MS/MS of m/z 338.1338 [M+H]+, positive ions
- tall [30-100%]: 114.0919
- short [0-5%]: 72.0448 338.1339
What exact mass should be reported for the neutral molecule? 337.1260
Candidate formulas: C18H24ClNOS (-0.6 ppm), C16H20FN3O2S (+1.5 ppm), C15H22ClF2NO3 (+2.7 ppm), C12H20FN3O7 (-5.9 ppm); 59 CHNOPSFCl formulas within 10 ppm
Neutral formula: C16H20FN3O2S
Best-matching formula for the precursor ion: C16H21FN3O2S+
In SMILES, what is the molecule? CCn1c(SCCCC(=O)N(C)C)nc2ccc(F)cc2c1=O
Instrument: Bruker timsTOF Pro 2
CE: 20 eV
Collision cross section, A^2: 174.6
